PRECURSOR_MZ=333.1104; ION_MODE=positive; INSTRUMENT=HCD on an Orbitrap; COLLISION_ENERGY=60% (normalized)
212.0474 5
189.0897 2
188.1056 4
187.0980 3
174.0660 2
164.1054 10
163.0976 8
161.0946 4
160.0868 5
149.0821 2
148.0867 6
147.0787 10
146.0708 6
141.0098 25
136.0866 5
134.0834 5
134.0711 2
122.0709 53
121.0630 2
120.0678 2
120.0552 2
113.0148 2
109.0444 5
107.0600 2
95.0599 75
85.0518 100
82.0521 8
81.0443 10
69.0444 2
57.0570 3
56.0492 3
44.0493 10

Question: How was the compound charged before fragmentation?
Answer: [M+H]+
Question: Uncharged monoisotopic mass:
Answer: 332.1040
Question: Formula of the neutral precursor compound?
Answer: C16H17ClN4O2
Question: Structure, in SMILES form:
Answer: Cc1cc2n(CCNC(=O)COc3ccc(Cl)cc3)ccn2n1
